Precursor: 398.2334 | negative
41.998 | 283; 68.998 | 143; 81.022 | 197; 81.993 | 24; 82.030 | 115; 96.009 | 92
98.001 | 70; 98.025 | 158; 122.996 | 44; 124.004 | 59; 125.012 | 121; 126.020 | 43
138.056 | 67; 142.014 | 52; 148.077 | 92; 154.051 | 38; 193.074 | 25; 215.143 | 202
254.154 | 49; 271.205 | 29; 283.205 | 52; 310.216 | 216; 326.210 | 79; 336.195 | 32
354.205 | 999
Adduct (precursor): [M-H]-. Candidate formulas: C24H33NO4 (-0.7 ppm), C17H33N7O2S (-2.4 ppm), C18H39Cl2N3O2 (-3.1 ppm), C17H30FN7O3 (+3.2 ppm), C17H30F5N5 (-3.7 ppm); 22 CHNOPSFCl formulas within 5 ppm. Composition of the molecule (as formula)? C24H33NO4. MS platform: Orbitrap ID-X. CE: NCE 45%.
